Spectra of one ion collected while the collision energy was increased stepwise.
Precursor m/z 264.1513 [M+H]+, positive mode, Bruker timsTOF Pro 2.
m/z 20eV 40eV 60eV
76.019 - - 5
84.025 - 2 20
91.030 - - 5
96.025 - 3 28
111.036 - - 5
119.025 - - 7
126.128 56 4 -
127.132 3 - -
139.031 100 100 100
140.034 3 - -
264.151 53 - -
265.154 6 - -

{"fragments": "139.031 C6H4FN2O+, 126.128 C8H16N+, 96.025 C5H3FN+", "formula": "C14H18FN3O", "smiles": "O=C(Nc1cncc(F)c1)N1CCC(C2CCC2)C1", "name": "3-cyclobutyl-N-(5-fluoropyridin-3-yl)pyrrolidine-1-carboxamide"}
